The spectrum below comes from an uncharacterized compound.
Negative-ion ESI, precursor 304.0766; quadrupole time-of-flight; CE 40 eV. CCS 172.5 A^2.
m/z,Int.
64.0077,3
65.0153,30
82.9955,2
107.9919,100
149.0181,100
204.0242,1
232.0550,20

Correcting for [M-H]-, the parent compound comes out at 304.0766 + 1.0073 = 305.0839 Da.
Accurate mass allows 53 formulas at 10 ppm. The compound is C14H15N3O3S (+1.5 ppm, 9 rings plus double bonds).
Fragment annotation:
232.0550 C11H10N3OS-, loss of C3H4O2
149.0181 C7H5N2S-, loss of C7H9NO3
65.0153 C3HN2-, loss of C11H13NO3S
Substructure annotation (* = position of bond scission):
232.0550 *N(C(=O)c1cc(-c2cccs2)[nH]n1)C1CC1
149.0181 *c1cc(-c2cccs2)[nH]n1
65.0153 *c1cc(*)[nH]n1
The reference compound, O=C(O)CCN(C(=O)c1cc(-c2cccs2)[nH]n1)C1CC1, has the formula C14H15N3O3S.
